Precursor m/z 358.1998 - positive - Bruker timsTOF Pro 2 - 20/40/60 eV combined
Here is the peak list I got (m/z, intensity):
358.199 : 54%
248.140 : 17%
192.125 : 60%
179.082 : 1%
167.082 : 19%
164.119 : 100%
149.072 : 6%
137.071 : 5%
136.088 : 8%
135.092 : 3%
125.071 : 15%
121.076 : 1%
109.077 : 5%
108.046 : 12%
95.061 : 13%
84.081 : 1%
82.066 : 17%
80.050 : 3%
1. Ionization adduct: [M+H]+
2. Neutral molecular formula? C17H23N7O2
3. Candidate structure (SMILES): CC(=O)NCc1cc(OC2CCN(Cc3nnnn3C3CC3)C2)ccn1
4. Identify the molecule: N-{[4-({1-[(1-cyclopropyl-1H-1,2,3,4-tetrazol-5-yl)methyl]pyrrolidin-3-yl}oxy)pyridin-2-yl]methyl}acetamide
